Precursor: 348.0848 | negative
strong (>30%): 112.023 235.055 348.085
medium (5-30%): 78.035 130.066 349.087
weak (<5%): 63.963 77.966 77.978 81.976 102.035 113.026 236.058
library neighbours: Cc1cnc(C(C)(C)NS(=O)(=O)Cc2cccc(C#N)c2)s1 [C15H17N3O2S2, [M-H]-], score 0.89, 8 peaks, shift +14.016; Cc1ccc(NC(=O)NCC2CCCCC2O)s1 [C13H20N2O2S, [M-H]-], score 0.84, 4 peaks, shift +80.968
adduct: [M-H]-
formula: C16H19N3O2S2
fragments: 235.055 C11H11N2O2S-; 112.023 C5H6NS-; 63.963 O2S-
smiles: Cc1nc(C(C)(C)NS(=O)(=O)Cc2cccc(C#N)c2)sc1C
instrument: Bruker timsTOF Pro 2
collision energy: 20/40/60 eV combined
ccs: 183.2
